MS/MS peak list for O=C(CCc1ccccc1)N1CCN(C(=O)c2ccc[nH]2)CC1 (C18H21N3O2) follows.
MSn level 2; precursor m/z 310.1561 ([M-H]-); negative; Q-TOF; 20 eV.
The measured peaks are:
<masses>109.041 135.056 148.076 178.099 217.134 310.157</masses>
<heights>0.03 0.17 0.07 1.00 0.05 0.76</heights>
